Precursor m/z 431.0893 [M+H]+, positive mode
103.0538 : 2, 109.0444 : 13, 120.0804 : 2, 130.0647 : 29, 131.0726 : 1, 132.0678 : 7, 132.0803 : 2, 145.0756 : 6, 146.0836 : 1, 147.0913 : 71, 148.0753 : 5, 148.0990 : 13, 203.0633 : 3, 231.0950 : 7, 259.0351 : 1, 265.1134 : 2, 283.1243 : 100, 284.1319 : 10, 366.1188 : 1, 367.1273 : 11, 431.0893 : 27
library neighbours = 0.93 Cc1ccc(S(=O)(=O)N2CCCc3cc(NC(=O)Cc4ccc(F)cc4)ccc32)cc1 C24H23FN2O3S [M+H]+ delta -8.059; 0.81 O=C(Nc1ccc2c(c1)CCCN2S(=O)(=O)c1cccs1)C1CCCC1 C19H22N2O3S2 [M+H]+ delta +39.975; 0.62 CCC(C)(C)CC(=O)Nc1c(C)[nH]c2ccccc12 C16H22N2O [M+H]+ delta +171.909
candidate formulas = C21H19FN2O3S2 (-0.2 ppm), C16H22F3O6PS (-1.5 ppm), C15H25Cl2N2O6P (-1.6 ppm), C19H24FO4PS2 (-4.1 ppm); 160 CHNOPSFCl formulas within 5 ppm
formula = C21H19FN2O3S2
diagnostic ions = 109.0444 = fluorobenzyl
rdbe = 13
smiles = O=C(Cc1ccc(F)cc1)Nc1ccc2c(c1)N(S(=O)(=O)c1cccs1)CCC2
instrument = Orbitrap ID-X
collision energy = merged NCE 20/30/60
